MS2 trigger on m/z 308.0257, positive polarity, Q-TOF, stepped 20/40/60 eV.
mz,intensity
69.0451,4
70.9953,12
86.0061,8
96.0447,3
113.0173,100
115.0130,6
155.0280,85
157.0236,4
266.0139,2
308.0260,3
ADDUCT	[M+H]+
FORMULA	C13H10ClN3O2S
SMILES	CC(=O)Nc1nc(COc2ccc(C#N)c(Cl)c2)cs1
